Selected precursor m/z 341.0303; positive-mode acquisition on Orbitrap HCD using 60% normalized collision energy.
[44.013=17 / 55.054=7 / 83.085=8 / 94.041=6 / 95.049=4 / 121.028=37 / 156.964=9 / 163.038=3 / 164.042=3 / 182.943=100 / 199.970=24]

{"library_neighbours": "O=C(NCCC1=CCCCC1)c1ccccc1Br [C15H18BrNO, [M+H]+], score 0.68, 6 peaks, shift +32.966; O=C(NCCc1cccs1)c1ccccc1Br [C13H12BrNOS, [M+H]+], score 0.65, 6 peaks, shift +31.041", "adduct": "[M+H]+", "formula": "C14H17BrN2OS", "fragments": "199.970 C7H7BrNO+; 182.943 C7H4BrO+; 156.964 C6H6Br+; 83.085 C6H11+; 55.054 C4H7+; 44.013 CH2NO+", "rdbe": "7"}
